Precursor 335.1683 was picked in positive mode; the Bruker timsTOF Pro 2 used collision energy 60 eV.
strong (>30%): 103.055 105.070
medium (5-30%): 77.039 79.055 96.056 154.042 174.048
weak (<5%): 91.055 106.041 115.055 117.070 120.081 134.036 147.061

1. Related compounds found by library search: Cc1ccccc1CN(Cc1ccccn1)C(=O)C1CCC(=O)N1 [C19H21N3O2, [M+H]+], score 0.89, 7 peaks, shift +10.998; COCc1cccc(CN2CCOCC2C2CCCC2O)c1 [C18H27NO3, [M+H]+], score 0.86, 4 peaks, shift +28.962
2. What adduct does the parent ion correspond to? [M+H]+
3. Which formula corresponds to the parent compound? C17H20F2N4O
4. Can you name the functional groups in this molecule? urea; benzene ring; pyrazole
5. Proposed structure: C=CCN(CCc1ccccc1)C(=O)Nc1ccn(CC(F)F)n1
